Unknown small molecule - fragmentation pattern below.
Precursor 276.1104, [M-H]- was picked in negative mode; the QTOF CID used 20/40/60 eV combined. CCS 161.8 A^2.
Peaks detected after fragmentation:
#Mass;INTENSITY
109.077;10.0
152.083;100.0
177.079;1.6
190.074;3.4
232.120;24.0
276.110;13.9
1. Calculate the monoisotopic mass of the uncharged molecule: 277.1175
2. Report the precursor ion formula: C12H14N5O3-
3. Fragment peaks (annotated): 232.120 C11H14N5O-, 190.074 C8H8N5O-, 152.083 C7H10N3O-, 109.077 C6H9N2-
4. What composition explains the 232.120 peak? C11H14N5O-
5. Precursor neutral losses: CO2 (carbon dioxide) to 232.120
6. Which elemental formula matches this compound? C12H15N5O3
7. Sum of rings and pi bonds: 8
8. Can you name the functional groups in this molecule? carboxylic acid, amide, pyrazole
9. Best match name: 2-[3-(1-propyl-1H-pyrazole-4-amido)-1H-pyrazol-1-yl]acetic acid
10. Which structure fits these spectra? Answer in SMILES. CCCn1cc(C(=O)Nc2ccn(CC(=O)O)n2)cn1
